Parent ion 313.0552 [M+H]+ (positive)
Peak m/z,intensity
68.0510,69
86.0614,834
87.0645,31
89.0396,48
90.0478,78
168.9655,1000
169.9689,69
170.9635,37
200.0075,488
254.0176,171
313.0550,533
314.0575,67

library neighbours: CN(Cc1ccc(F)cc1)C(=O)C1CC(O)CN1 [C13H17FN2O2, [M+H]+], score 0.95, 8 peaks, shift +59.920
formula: C13H17BrN2O2
fragments: 254.0176 C11H13BrNO+; 200.0075 C8H11BrN+; 168.9655 C7H6Br+; 90.0478 C7H6+; 86.0614 C4H8NO+
smiles: CN(Cc1ccc(Br)cc1)C(=O)C1CC(O)CN1
name: N-[(4-bromophenyl)methyl]-4-hydroxy-N-methylpyrrolidine-2-carboxamide
instrument: Bruker timsTOF Pro 2
collision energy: 20/40/60 eV combined
ccs: 168.8
